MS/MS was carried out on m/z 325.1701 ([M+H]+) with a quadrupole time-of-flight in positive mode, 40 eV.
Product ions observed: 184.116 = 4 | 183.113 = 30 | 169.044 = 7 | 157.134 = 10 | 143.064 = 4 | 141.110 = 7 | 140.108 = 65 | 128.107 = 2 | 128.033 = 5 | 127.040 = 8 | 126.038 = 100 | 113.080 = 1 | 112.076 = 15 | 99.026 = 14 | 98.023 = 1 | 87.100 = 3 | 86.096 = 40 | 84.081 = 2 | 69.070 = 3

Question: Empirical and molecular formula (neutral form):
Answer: C15H24N4O2S
Question: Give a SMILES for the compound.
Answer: CCc1cnc(CNC(=O)NCCC(=O)N2CCCCC2)s1
